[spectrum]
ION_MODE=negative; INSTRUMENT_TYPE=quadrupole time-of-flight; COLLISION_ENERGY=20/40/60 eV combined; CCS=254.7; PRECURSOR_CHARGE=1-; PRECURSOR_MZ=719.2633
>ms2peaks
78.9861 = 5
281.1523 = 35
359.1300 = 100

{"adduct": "[2M-H]-", "formula": "C15H24N2O6S", "name": "2-{N-[(4-{[1,1'-bi(cyclopropane)]-2-carbonyl}morpholin-2-yl)methyl]methanesulfonamido}acetic acid", "smiles": "CS(=O)(=O)N(CC(=O)O)CC1CN(C(=O)C2CC2C2CC2)CCO1"}
